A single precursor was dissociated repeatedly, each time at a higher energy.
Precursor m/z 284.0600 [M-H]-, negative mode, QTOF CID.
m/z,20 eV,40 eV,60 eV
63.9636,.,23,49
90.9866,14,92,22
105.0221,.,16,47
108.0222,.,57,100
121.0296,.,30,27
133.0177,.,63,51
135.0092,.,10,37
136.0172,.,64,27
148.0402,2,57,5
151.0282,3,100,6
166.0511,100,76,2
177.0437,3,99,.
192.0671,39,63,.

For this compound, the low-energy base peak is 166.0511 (C8H8NO3-) and the high-energy base peak is 108.0222 (C6H4O2-).
Fragments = 192.0671 C10H10NO3-, 177.0437 C9H7NO3-, 166.0511 C8H8NO3-, 151.0282 C7H5NO3-, 148.0402 C8H6NO2-, 135.0092 C7H3O3-, 133.0177 C7H3NO2-, 121.0296 C7H5O2-
Formula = C12H15NO5S
Smiles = COc1ccc(C(=O)N2CCS(=O)(=O)CC2)c(O)c1
